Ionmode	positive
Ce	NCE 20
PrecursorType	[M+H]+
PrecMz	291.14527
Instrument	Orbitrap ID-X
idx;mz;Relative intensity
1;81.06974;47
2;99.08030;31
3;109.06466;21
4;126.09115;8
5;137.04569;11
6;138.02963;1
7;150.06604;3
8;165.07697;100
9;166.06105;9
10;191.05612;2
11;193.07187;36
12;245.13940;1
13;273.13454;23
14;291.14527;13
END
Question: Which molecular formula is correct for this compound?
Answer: C14H18N4O3
Question: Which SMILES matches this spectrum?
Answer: CCOc1cnc(-c2noc(C3(O)CCCCC3)n2)cn1
